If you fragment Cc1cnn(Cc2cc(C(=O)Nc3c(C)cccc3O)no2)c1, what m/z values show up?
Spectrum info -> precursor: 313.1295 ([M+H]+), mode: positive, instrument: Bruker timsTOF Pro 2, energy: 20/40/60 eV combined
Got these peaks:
high [over 30%]:
94.0649 [C6H8N+] / 95.0606 [C5H7N2+] / 122.0605 [C7H8NO+] / 150.0554 [C8H8NO2+] / 164.0825 [C8H10N3O+] / 203.0820 [C11H11N2O2+] / 231.0767 [C12H11N2O3+]
mid [5 to 30%]:
77.0386 [C6H5+] / 83.0599 [C4H7N2+] / 93.0580 [C6H7N+] / 120.0444 [C7H6NO+] / 175.0861 [C10H11N2O+] / 189.0648 / 231.0824
low [up to 5%]:
65.0376 [C5H5+] / 77.0359 / 109.0769 / 121.0551 [C7H7NO+] / 147.0911 / 189.0691
